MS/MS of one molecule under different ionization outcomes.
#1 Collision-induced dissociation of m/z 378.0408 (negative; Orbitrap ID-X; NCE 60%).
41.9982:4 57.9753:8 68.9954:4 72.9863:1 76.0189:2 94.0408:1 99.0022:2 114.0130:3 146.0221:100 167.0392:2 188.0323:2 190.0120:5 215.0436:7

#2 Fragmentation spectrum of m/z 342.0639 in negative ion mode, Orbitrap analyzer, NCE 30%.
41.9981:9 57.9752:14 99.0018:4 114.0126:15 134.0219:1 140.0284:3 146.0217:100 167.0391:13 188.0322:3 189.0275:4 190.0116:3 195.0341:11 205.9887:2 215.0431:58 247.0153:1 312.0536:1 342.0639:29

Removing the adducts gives 343.0714 from 378.0408 as [M+Cl]-, 343.0712 from 342.0639 as [M-H]-.
Which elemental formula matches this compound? C13H12F3N5OS. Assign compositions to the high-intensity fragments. from the [M+Cl]- precursor, 215.0436 C9H6F3N2O-, 146.0221 C6H3F3N-, 114.0130 C3H4N3S-, 68.9954 CF3-, 41.9982 CNO-. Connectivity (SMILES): Cc1nnc(N2CC(NC(=O)c3ccc(C(F)(F)F)nc3)C2)s1.
